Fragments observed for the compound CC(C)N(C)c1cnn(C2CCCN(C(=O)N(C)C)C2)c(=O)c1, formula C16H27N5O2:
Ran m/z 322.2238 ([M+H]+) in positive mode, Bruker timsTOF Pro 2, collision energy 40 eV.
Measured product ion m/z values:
277.1663|100 C14H21N4O2+, 235.1192|29 C11H15N4O2+, 126.0663|11 C5H8N3O+, 72.0446|10 C3H6NO+, 110.0601|8 C6H8NO+, 168.1134|7 C8H14N3O+, 155.1182|4 C8H15N2O+, 81.0450|2 C4H5N2+
Ion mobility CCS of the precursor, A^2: 179.7
